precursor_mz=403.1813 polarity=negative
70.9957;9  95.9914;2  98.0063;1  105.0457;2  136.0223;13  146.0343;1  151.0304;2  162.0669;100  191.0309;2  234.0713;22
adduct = [M-H]-
formula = C20H28N4O3S
precursor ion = C20H27N4O3S-
fragments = 234.0713 C11H12N3OS-
smiles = Cc1nc(-c2c(C)c(C)nn(C)c2=O)sc1C(=O)NCC(O)C1CCCCC1
instrument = Bruker timsTOF Pro 2
collision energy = 60 eV
ccs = 219.4
